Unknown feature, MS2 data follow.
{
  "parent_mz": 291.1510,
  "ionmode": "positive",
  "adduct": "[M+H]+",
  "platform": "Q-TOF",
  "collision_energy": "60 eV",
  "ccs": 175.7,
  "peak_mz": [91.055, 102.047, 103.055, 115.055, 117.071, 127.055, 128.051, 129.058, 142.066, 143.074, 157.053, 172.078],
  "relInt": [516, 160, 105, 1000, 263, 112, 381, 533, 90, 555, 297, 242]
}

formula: C16H19FN2O2
smiles: CC(C)(C#N)c1ccc(C(=O)N2CC(F)CC2CO)cc1
